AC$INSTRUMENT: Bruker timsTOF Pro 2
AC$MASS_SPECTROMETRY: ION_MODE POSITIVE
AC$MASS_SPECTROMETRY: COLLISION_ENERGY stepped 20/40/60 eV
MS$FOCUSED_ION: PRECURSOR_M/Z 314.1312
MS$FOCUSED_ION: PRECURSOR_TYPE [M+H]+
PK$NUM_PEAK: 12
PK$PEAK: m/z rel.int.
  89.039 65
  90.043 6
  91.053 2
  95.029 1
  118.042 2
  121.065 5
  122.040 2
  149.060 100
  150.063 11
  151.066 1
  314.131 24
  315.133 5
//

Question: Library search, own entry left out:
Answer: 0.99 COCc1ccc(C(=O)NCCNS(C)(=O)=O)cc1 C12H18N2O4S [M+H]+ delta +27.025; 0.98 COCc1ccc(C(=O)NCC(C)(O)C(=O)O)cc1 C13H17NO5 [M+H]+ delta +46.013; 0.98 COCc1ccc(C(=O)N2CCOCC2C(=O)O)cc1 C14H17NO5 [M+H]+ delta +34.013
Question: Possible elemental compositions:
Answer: C19H20ClNO (+1.9 ppm), C9H18ClF2N7O (+3.1 ppm), C11H24ClN3O3S (+3.9 ppm), C17H16FN3O2 (+4.1 ppm), C12H17ClFN7 (+6.8 ppm); 36 CHNOPSFCl formulas within 10 ppm
Question: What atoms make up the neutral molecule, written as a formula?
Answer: C17H16FN3O2
Question: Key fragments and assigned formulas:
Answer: 149.060 C9H9O2+; 121.065 C8H9O+; 89.039 C7H5+
Question: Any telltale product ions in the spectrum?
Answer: 91.053 = benzyl/tropylium
Question: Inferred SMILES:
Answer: COCc1ccc(C(=O)NCc2nc3cc(F)ccc3[nH]2)cc1
